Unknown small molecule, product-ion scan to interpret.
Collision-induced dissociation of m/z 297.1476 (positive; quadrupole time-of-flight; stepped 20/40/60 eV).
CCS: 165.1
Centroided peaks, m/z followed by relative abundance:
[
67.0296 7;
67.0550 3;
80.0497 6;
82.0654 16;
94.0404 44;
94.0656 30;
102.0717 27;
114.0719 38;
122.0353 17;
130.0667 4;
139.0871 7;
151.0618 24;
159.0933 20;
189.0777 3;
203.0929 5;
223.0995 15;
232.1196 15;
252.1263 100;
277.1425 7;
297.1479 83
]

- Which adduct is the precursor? [M+H]+
- Composition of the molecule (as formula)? C12H17FN6O2
- Candidate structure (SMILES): NC(=O)CN1CC(F)CC1CNC(=O)c1nccnc1N
- Putative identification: 3-amino-N-{[(2S,4S)-1-(carbamoylmethyl)-4-fluoropyrrolidin-2-yl]methyl}pyrazine-2-carboxamide
